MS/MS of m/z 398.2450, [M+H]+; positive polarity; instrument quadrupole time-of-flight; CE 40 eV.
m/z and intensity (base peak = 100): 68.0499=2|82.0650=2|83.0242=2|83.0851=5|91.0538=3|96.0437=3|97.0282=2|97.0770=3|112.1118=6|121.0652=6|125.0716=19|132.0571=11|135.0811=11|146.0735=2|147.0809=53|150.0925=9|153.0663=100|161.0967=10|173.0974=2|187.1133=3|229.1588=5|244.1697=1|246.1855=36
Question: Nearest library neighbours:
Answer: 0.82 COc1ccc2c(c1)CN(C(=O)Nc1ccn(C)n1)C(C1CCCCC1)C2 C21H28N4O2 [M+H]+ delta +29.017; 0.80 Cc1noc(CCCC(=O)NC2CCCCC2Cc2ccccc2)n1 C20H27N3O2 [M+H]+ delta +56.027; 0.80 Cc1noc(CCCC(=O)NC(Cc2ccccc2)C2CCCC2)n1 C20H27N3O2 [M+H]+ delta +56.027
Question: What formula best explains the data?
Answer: C23H31N3O3
Question: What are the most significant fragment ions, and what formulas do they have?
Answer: 246.1855 C16H24NO+, 153.0663 C7H9N2O2+, 147.0809 C10H11O+
Question: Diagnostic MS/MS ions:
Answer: 121.0652 = methoxybenzyl
Question: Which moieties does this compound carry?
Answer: amide; methoxy; benzene ring
Question: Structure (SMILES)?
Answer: COc1ccc2c(c1)CN(C(=O)CCCc1nc(C)no1)C(C1CCCCC1)C2
